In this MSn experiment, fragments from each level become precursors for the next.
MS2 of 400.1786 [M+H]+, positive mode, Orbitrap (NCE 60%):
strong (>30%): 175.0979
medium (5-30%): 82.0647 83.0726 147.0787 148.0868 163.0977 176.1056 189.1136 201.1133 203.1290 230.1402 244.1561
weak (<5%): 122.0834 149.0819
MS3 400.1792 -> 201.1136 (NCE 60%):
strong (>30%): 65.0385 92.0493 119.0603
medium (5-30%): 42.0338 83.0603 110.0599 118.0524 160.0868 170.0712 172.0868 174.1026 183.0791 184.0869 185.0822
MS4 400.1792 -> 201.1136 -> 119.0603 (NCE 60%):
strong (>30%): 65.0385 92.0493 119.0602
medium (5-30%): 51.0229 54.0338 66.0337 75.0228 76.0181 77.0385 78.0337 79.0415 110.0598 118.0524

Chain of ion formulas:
C20H26N5O2S+ -(C9H13NO2S)-> C11H13N4+
Suggest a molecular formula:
C20H25N5O2S
Output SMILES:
Cc1cc(N2CCC(N(C)S(=O)(=O)Cc3ccccc3)C2)n2nc(C)cc2n1
